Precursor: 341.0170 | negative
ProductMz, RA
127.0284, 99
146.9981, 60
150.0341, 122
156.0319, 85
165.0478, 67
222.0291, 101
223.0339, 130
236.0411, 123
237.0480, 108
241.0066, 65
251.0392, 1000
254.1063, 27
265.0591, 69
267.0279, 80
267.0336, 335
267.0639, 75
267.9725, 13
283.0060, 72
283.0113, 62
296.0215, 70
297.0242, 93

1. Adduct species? [M-H]-
2. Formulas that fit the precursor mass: C15H10N4O2S2 (-0.7 ppm), C10H5F3N8OS (-4.8 ppm), C13H17Cl2FO3S (-4.9 ppm), C7H17ClFN2O6PS (+7.4 ppm); 139 CHNOPSFCl formulas within 10 ppm
3. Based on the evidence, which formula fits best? C15H10N4O2S2
4. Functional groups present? carboxylic acid; thioether; benzene ring; thiophene; pyrimidine
5. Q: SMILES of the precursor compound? O=C(O)CSc1nc2ccccc2c2nc(-c3ccsc3)nn12
6. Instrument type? Bruker timsTOF Pro 2
7. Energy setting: 40 eV
8. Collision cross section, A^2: 247.6
